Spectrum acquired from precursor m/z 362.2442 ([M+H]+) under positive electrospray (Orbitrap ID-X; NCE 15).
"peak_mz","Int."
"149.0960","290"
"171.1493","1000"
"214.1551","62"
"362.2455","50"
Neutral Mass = 361.2365
Candidate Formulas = C20H31N3O3 (+1.1 ppm), C17H32FN3O4 (-2.1 ppm), C15H32ClN7O (+3.4 ppm), C18H36NO4P (-3.5 ppm); 10 CHNOPSFCl formulas within 5 ppm
Formula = C20H31N3O3
Fragments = 214.1551 C10H20N3O2+, 171.1493 C9H19N2O+, 149.0960 C10H13O+
Smiles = COc1ccc(C)cc1C(C)NC(=O)N1CCN(C2CCOCC2)CC1
